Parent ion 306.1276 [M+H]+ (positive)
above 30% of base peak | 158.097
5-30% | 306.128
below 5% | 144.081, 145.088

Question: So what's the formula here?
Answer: C15H19N3O2S
Question: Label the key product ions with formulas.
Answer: 158.097 C11H12N+; 144.081 C10H10N+
Question: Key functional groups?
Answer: nitrile, sulfonamide, benzene ring, indole
Question: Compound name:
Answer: 3-cyano-N-[2-(7-methyl-1H-indol-3-yl)ethyl]propane-1-sulfonamide
Question: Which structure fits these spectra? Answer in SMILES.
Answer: Cc1cccc2c(CCNS(=O)(=O)CCCC#N)c[nH]c12
Question: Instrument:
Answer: Bruker timsTOF Pro 2
Question: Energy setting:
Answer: 20 eV
Question: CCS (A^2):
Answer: 162.6
